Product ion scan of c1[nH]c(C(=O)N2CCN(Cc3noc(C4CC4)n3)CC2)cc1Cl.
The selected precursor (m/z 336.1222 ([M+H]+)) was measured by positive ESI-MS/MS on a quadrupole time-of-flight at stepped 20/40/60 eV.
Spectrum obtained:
70.065 114
83.060 45
84.068 53
97.076 23
99.092 999
99.995 40
127.990 131
209.140 444
226.074 675
336.123 60
CCS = 186.7
